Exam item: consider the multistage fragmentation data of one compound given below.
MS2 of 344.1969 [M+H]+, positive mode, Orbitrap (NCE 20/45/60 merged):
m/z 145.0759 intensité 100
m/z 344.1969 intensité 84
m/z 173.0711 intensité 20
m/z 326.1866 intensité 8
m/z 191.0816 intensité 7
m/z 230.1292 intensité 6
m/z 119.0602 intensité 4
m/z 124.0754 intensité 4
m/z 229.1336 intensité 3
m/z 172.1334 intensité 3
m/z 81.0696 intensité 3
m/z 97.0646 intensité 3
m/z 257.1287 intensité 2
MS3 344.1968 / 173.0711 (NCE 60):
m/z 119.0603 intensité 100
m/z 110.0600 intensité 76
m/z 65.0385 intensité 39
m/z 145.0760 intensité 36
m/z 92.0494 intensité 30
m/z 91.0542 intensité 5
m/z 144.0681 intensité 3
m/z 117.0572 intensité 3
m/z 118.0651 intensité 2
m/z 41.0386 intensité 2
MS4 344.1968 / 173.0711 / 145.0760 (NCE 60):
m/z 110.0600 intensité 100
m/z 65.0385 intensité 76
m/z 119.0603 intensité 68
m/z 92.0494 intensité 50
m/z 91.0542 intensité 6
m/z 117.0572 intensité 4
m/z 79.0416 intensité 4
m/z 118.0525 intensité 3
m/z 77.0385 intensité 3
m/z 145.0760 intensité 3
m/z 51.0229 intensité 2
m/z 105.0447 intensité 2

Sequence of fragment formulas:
C19H26N3O3+, minus C9H17NO2 gives C10H9N2O+, minus CO gives C9H9N2+
1. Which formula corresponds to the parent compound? C19H25N3O3
2. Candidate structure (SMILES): Cc1cccn2cc(CC(=O)N3CC(C)OC4(CCOCC4)C3)nc12
